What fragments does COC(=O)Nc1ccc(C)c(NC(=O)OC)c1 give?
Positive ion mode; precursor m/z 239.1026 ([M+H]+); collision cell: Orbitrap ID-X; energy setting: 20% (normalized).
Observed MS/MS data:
- above 30% of base peak: 175.050 [C9H7N2O2+] 207.076 [C10H11N2O3+]
- 5-30%: 147.055 [C8H7N2O+]
- below 5%: 179.081 [C9H11N2O2+] 193.060 [C9H9N2O3+]
